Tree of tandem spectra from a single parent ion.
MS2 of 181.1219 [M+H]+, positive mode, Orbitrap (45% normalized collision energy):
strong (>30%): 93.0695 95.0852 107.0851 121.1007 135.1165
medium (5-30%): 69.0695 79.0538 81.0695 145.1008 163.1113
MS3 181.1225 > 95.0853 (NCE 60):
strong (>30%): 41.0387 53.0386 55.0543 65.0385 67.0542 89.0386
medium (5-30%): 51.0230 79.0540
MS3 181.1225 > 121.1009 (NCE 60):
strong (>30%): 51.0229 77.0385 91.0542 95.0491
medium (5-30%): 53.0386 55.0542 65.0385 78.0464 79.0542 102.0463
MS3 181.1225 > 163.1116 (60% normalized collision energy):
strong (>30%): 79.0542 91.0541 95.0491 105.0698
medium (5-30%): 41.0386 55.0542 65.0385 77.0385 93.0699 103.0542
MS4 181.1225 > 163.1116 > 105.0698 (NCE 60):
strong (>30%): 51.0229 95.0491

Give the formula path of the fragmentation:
C11H17O2+ -(C4H6O2)-> C7H11+
C11H17O2+ -(C2H4O2)-> C9H13+
C11H17O2+ -(H2O)-> C11H15O+ -(C3H6O)-> C8H9+
Which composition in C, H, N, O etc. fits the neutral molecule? C11H16O2
Identify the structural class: Organoheterocyclic compounds / Benzofurans
Compound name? Dihydroactinidiolide
Annotated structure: O1C(=O)C=C2C(C)(C)CCCC12C
